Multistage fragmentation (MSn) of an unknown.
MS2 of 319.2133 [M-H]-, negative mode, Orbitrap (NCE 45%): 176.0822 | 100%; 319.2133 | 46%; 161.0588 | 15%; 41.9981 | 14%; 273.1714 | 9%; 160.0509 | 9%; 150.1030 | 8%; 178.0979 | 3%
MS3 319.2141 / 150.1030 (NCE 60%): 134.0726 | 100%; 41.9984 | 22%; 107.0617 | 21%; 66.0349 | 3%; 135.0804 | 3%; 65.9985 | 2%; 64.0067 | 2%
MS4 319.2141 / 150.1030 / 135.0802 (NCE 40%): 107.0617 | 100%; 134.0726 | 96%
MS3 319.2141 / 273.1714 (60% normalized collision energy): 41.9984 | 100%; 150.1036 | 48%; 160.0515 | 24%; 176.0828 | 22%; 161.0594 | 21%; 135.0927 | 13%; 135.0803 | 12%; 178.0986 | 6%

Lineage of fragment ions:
C17H27N4O2-, minus C9H15NO2 gives C8H12N3-, minus CH3 gives C7H9N3-
C17H27N4O2-, minus C2H6O gives C15H21N4O-
{"formula": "C17H28N4O2", "smiles": "CCOCC1CCCN(C(=O)Nc2cnc(C(C)(C)C)nc2)C1"}
